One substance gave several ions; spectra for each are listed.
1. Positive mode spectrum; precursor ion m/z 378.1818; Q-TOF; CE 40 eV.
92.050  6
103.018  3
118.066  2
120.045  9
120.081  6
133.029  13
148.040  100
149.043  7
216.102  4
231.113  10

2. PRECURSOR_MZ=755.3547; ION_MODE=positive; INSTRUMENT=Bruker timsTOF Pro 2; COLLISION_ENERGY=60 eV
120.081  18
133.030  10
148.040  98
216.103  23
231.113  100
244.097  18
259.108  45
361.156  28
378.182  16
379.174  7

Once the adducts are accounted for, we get 377.1745 from 378.1818 as [M+H]+, 377.1737 from 755.3547 as [2M+H]+.
Formula	C22H23N3O3
Fragments	from the [M+H]+ precursor, 231.113 C13H15N2O2+; 148.040 C8H6NO2+; 133.029 C8H5O2+; 120.081 C8H10N+; 120.045 C7H6NO+
Smiles	NC(=O)c1cccc(C(=O)N2CCC(C(=O)N3CCc4ccccc43)CC2)c1
